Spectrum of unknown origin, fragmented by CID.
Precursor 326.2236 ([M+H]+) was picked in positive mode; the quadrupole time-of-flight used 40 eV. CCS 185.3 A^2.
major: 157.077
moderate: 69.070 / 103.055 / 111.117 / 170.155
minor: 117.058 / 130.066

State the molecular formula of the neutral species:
C20H27N3O
From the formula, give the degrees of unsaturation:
9
Detected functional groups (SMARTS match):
amide, benzene ring, imidazole
Report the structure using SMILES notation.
CN(Cc1nc(-c2ccccc2)c[nH]1)C(=O)C(C)(C)C1CCCC1
